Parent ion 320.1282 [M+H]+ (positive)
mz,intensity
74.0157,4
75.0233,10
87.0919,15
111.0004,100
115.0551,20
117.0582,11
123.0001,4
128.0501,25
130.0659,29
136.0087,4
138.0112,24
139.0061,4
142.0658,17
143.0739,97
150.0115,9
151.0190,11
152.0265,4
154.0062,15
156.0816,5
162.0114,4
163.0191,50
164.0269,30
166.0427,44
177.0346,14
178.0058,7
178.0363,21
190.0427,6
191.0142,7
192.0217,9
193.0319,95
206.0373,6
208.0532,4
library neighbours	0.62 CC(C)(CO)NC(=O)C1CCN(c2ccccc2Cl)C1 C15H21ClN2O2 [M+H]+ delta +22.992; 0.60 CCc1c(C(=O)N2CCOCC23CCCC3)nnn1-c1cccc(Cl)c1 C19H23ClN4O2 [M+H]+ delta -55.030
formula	C15H18ClN5O
fragments	191.0142 C8H4ClN4+; 111.0004 C6H4Cl+; 87.0919 C4H11N2+; 75.0233 C6H3+; 74.0157 C6H2+
smiles	CCc1c(C(=O)N2CCNCC2)nnn1-c1cccc(Cl)c1
instrument	Bruker timsTOF Pro 2
collision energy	60 eV
ccs	182.7
